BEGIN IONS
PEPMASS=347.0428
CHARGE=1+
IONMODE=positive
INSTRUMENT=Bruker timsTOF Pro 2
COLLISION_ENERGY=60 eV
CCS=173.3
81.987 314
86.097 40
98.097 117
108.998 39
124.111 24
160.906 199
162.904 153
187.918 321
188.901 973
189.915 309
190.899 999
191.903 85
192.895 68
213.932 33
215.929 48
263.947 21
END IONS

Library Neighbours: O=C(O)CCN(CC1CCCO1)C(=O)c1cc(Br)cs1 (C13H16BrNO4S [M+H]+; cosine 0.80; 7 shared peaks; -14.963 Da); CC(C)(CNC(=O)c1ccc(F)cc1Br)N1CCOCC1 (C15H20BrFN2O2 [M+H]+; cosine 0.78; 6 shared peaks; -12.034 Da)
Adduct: [M+H]+
Formula: C13H19BrN2O2S
Fragments: 188.901 C5H2BrOS+, 187.918 C5H3BrNS+, 81.987 C4H2S+
Groups: amide; alcohol; tertiary amine; piperidine; thiophene; aryl bromide
Smiles: C(=O)(NC(CO)CN1CCCCC1)c1csc(Br)c1
Name: 5-bromo-N-[1-hydroxy-3-(piperidin-1-yl)propan-2-yl]thiophene-3-carboxamide
